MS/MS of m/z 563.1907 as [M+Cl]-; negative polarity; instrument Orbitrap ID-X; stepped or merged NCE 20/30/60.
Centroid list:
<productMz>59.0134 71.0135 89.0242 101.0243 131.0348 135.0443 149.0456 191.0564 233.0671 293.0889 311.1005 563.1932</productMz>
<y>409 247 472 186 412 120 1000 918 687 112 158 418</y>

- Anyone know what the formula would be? C25H36O12
- Resolved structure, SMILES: OCC=CC#CC#CC=CCCC(CCO)OC1OC(CO)C(O)C(O)C1OC1OCC(O)C(O)C1O
- Name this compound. Coreoside b
